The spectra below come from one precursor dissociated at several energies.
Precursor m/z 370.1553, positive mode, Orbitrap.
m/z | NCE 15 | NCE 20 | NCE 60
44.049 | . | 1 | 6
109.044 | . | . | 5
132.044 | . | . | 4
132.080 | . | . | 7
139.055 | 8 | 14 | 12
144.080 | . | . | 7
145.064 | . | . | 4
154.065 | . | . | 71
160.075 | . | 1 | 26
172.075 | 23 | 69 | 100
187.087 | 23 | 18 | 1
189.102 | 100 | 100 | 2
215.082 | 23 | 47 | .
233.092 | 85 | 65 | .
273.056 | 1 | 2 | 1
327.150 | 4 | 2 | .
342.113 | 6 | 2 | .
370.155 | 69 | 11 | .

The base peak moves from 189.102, C11H13N2O+, at the lowest energy to 172.075, C11H10NO+, at the highest.
Q: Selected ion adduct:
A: [M+H]+
Q: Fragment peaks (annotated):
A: 233.092 C12H13N2O3+; 215.082 C12H11N2O2+; 189.102 C11H13N2O+; 187.087 C11H11N2O+; 172.075 C11H10NO+; 160.075 C10H10NO+; 154.065 C11H8N+; 139.055 C8H8FO+
Q: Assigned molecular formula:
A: C20H20FN3O3
Q: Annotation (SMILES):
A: COc1cc(F)cc(CNC(=O)N2CCC3(C2)C(=O)Nc2ccccc23)c1
